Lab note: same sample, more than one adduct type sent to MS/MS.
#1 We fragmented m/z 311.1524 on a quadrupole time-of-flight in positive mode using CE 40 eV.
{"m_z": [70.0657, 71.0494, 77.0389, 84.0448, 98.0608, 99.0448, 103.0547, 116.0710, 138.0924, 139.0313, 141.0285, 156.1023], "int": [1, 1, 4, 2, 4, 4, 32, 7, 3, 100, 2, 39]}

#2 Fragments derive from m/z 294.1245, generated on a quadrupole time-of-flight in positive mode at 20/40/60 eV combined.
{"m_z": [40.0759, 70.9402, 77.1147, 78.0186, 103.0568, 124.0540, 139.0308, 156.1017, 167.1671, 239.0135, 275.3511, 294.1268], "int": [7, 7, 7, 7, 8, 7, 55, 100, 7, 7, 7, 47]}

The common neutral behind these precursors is 310.1451 from 311.1524 as [M+H]+; 310.1438 from 294.1245 as [M+H-NH3]+.
{"formula": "C16H23ClN2O2", "fragments": "from the [M+H-NH3]+ precursor, 156.1017 C8H14NO2+; 139.0308 C8H8Cl+", "smiles": "CC(c1ccccc1Cl)N(C(=O)CC(CN)CO)C1CC1"}
